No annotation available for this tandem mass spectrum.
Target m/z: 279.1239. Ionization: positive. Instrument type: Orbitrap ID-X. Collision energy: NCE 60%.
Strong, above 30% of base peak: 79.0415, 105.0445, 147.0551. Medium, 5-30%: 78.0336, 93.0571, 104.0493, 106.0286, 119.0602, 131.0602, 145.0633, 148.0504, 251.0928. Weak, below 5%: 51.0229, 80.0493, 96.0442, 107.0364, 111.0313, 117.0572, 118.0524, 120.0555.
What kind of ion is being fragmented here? [M+H]+
Write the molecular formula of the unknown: C16H14N4O
Translate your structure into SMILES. c1cc(-c2nc(C3(c4ccncc4)CCC3)no2)ccn1
